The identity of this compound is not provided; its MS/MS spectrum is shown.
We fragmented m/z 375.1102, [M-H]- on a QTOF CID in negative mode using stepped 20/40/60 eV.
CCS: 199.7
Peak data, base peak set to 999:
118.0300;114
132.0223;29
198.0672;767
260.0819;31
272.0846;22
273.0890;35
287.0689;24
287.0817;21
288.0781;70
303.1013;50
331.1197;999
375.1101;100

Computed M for [M-H]-: 375.1102 + 1.0073 = 376.1175
Candidates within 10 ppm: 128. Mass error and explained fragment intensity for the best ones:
C20H16N4O4 +0.9 ppm, 100%
C13H16N10O2S -1.0 ppm, 100%
C16H20F3N2O3P +3.0 ppm, 100%
Coverage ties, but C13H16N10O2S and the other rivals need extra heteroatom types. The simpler C20H16N4O4 is right (+0.9 ppm; RDBE 15).
Candidate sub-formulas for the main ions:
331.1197 C19H15N4O2-, loss of carbon dioxide (CO2)
288.0781 C17H10N3O2-, loss of C3H5NO2
Possible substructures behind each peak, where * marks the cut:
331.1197 *CCc1nc2ccccc2c2nc(=O)c(-c3ccc(OC)cc3)nn12
The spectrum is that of 3-[3-(4-methoxyphenyl)-2-oxo-2H-[1,2,4]triazino[2,3-c]quinazolin-6-yl]propanoic acid, C20H16N4O4, SMILES c1cccc2c1nc(CCC(=O)O)n1nc(-c3ccc(OC)cc3)c(=O)nc21.
